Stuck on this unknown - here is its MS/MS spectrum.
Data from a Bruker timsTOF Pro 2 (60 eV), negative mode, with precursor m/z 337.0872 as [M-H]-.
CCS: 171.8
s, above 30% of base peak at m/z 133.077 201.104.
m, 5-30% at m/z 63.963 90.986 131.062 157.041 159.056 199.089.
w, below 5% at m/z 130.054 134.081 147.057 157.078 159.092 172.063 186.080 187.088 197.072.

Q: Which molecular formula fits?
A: C15H18N2O5S
Q: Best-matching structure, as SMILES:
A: Cc1ccc(NC(=O)C2CC2C(=O)O)cc1N1CCCS1(=O)=O
Q: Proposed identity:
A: 2-{[3-(1,1-dioxo-1lambda6,2-thiazolidin-2-yl)-4-methylphenyl]carbamoyl}cyclopropane-1-carboxylic acid
